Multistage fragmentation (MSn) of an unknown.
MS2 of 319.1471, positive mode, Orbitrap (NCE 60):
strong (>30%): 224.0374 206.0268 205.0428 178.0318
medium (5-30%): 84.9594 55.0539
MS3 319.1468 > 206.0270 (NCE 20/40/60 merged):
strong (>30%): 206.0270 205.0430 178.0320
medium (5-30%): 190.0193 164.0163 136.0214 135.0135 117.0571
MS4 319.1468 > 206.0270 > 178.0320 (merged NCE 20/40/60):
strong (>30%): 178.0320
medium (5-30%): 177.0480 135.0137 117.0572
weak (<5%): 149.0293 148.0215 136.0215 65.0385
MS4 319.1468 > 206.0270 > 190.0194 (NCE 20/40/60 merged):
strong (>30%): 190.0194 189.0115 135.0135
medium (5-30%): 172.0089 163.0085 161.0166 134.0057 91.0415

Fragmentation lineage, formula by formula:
C17H23N2O2S+ -(C7H15N)-> C10H8NO2S+ -(CO)-> C9H8NOS+
adduct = [M+H]+
formula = C17H22N2O2S
smiles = Cc1sc2ccn(C)c(=O)c2c1C(=O)NC1CCCCCC1
name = N-CYCLOHEPTYL-2,5-DIMETHYL-4-OXO-4H,5H-THIENO[3,2-C]PYRIDINE-3-CARBOXAMIDE
